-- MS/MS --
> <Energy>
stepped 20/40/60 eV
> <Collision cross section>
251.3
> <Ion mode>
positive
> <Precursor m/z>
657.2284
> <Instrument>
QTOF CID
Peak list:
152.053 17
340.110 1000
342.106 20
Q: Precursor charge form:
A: [2M+Na]+
Q: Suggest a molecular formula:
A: C16H19N3O2S
Q: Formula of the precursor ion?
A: C32H38N6NaO4S2+
Q: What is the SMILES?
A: O=C(NC1(c2nccs2)CCCC1)c1noc2c1CCCC2
